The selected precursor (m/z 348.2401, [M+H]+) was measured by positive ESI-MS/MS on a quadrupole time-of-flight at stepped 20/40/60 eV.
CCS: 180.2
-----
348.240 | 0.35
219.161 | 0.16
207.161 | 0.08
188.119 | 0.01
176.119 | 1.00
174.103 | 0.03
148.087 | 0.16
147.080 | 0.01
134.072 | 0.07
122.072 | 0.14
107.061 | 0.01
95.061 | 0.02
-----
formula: C18H29N5O2
precursor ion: C18H30N5O2+
fragments: 219.161 C12H19N4+; 207.161 C11H19N4+; 176.119 C10H14N3+; 148.087 C8H10N3+; 122.072 C6H8N3+
rdbe: 7
groups: amide, tertiary amine, piperidine, morpholine
name: 3-{methyl[1-(6-methylpyridazin-3-yl)piperidin-3-yl]amino}-1-(morpholin-4-yl)propan-1-one
smiles: C1CC(N(C)CCC(=O)N2CCOCC2)CN(c2ccc(C)nn2)C1
